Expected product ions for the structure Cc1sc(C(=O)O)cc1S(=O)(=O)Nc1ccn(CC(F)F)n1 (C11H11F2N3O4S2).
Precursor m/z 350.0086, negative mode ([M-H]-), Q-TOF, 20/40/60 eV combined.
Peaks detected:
large, 30-100%: 242.007,286.012,160.973,97.011. medium, 5-30%: 306.018,96.003,175.984,126.047.
